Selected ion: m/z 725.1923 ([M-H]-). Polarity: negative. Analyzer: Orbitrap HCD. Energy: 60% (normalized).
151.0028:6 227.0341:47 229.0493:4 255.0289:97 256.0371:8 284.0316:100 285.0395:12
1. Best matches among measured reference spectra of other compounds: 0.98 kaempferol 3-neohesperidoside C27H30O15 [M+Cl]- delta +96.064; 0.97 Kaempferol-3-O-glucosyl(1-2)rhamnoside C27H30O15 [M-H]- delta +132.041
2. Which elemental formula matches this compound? C32H38O19
3. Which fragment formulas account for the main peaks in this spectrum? 285.0395 C15H9O6-; 284.0316 C15H8O6-; 255.0289 C14H7O5-
4. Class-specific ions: 151.0028 = flavonoid A-ring RDA ion (1,3A-)
5. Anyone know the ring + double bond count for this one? 14
6. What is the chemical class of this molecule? Flavonoids
7. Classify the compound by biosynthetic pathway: Shikimates and Phenylpropanoids > Flavonoids
8. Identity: Camelliaside B
9. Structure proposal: CC1OC(OCC2OC(Oc3c(-c4ccc(O)cc4)oc4cc(O)cc(O)c4c3=O)C(OC3OCC(O)C(O)C3O)C(O)C2O)C(O)C(O)C1O
